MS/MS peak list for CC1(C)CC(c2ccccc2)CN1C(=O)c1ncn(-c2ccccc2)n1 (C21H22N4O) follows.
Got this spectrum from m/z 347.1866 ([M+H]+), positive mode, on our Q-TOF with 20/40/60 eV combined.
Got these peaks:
77.0387 (3, C6H5+), 91.0546 (11, C7H7+), 92.0523 (2), 115.0551 (9, C9H7+), 129.0702 (2, C10H9+), 131.0861 (4, C10H11+), 159.1176 (12, C12H15+), 172.0516 (100, C9H6N3O+), 189.0779 (26, C9H9N4O+), 190.0671 (7), 201.0781 (12, C10H9N4O+), 273.1142 (3, C17H13N4+), 291.1248 (21, C17H15N4O+), 347.1874 (84, C21H23N4O+)
